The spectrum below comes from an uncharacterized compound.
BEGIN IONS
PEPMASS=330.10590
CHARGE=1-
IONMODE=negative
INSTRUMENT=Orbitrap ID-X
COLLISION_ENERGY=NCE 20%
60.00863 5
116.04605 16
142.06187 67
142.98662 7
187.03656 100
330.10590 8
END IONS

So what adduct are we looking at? [M-H]-. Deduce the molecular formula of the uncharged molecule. C12H21N5O2S2. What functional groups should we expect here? tertiary amine, nitro, thioether, thiazole. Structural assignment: CNC(=C[N+](=O)[O-])NCCSCc1csc(CN(C)C)n1. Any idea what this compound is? Axid Ar.
